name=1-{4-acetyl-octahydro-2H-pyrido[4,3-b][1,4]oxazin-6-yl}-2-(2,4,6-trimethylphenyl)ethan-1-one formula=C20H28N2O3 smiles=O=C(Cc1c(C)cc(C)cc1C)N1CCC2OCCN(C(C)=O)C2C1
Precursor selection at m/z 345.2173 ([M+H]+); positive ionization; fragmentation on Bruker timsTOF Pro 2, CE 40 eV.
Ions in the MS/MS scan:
82.066/7% [C5H8N+] 84.081/2% [C5H10N+] 86.061/7% [C4H8NO+] 105.071/3% [C8H9+] 114.092/4% [C6H12NO+] 126.092/3% [C7H12NO+] 133.102/100% [C10H13+] 143.119/15% [C7H15N2O+] 185.129/47% [C9H17N2O2+]
